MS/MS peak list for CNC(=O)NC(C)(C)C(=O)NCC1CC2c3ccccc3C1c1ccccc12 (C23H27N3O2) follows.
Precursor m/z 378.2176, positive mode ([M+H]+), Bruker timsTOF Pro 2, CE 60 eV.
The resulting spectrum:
major [over 30%] | 178.0782 [C14H10+]
moderate [5 to 30%] | 91.0551 [C7H7+]	98.0973 [C6H12N+]	191.0861 [C15H11+]	204.0939 [C16H12+]	219.1173 [C17H15+]
minor [up to 5%] | 141.0702 [C11H9+]	203.0859 [C16H11+]
CCS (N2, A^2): 194.9
